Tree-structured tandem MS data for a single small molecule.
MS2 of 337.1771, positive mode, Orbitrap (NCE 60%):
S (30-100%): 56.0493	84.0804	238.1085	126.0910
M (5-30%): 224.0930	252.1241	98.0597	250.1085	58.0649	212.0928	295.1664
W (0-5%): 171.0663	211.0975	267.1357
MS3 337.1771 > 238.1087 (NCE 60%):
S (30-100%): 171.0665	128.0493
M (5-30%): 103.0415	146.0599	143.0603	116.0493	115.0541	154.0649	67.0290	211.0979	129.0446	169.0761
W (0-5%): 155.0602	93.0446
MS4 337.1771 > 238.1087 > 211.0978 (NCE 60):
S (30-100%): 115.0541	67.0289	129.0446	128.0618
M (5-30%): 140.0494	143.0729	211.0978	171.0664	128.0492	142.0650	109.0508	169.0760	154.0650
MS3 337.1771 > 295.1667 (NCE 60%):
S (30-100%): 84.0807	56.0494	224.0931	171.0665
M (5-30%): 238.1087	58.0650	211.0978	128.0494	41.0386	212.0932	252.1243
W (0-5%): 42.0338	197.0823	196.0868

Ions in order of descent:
C18H21N6O+ -(C5H9NO)-> C13H12N5+ -(CHN)-> C12H11N4+
C18H21N6O+ -(C2H2O)-> C16H19N6+
- Give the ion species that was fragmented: [M+H]+
- Empirical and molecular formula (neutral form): C18H20N6O
- Predicted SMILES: CC(=O)N1CCCN(c2cc(-c3ccccc3)nc3ncnn23)CC1
